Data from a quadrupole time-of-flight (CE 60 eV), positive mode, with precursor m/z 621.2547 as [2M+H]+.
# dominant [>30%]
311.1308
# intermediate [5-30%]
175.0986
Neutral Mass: 310.1230
Formula: C17H15FN4O
Fragments: 311.1308 C17H16FN4O+
Smiles: Cn1cnnc1-c1cccc(NC(=O)Cc2ccccc2F)c1
